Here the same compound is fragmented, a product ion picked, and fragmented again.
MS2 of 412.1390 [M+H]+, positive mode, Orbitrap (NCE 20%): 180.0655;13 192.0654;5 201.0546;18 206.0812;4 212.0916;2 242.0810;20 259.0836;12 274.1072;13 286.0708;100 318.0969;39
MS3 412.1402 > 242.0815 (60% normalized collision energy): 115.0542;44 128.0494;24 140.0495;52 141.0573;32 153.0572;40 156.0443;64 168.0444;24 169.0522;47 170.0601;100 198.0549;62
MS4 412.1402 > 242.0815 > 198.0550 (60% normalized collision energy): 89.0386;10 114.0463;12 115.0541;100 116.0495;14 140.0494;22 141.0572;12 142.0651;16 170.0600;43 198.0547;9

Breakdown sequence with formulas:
C22H22NO7+ -(C8H10O4)-> C14H12NO3+ -(C2H4O)-> C12H8NO2+
Q: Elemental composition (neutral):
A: C22H21NO7
Q: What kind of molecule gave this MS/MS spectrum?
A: Benzenoids > Benzene and substituted derivatives > Anilides
Q: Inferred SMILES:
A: COC(=O)c1cc(OC)c(OC)cc1NC(=O)c1ccoc1COc1ccccc1
